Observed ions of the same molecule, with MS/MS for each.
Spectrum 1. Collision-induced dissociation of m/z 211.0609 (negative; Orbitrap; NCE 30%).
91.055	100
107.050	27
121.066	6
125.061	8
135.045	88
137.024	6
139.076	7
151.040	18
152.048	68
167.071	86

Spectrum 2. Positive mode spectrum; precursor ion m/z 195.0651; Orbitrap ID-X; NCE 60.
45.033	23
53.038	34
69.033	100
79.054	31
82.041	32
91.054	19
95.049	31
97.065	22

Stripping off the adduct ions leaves 212.0682 from 211.0609 as [M-H]-; 212.0684 from 195.0651 as [M+H-H2O]+.
Question: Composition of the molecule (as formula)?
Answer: C10H12O5
Question: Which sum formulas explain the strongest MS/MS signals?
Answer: from the [M+H-H2O]+ precursor, 95.049 C6H7O+; 82.041 C5H6O+; 79.054 C6H7+; 69.033 C4H5O+; 53.038 C4H5+
Question: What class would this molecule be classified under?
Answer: Pyranones and derivatives
Question: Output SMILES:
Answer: CC(CC(=O)O)c1cc(OC)cc(=O)o1
Question: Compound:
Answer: 3-(4-methoxy-6-oxopyran-2-yl)butanoic acid
